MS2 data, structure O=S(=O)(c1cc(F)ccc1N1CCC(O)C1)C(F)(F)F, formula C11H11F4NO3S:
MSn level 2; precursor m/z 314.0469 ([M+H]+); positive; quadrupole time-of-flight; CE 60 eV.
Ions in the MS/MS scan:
big peaks [above 30% of base peak]: 95.0297 [C6H4F+]; 122.0409; 124.0564; 136.0567; 162.0720 | mid-size peaks [5-30%]: 109.0453 [C7H6F+]; 115.0548; 135.0538
